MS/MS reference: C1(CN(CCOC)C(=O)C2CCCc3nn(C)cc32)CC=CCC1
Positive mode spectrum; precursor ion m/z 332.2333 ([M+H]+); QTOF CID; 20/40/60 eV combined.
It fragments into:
- 332.234,100 C19H30N3O2+
- 170.155,11 C10H20NO+
- 135.093,91 C8H11N2+
- 121.077,4 C7H9N2+
- 120.069,2 C7H8N2+
- 108.075,6
- 94.066,6 C6H8N+
- 93.051,3
